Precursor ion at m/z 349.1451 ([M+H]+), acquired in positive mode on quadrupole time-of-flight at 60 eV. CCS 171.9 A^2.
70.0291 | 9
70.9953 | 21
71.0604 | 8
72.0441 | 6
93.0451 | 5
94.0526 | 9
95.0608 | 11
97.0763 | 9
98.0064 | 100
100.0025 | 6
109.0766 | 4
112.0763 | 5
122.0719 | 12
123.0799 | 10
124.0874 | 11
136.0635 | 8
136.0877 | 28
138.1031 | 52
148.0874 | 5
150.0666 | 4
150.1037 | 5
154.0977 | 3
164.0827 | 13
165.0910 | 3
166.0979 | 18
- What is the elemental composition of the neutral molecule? C15H20N6O2S
- Precursor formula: C15H21N6O2S+
- Note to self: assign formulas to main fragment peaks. 166.0979 C8H12N3O+, 164.0827 C8H10N3O+, 138.1031 C7H12N3+, 136.0877 C7H10N3+, 124.0874 C6H10N3+, 122.0719 C6H8N3+, 98.0064 C4H4NS+, 95.0608 C5H7N2+
- Calc. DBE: 9
- Annotated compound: 2-[2-(dimethylamino)pyrimidin-4-yl]-N-[(1,3-thiazol-4-yl)methyl]morpholine-4-carboxamide
- Top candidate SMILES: C(NC(=O)N1CCOC(c2ccnc(N(C)C)n2)C1)c1cscn1
